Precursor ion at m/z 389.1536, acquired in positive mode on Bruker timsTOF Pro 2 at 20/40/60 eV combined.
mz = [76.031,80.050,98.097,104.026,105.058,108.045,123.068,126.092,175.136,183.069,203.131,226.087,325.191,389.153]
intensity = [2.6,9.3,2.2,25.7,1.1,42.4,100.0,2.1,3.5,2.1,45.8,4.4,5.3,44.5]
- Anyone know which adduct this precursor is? [M+H]+
- Best-fit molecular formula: C20H24N2O4S
- Compound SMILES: C1CCCCN(C(=O)c2ccc(S(=O)(=O)Nc3ccccc3OC)cc2)C1
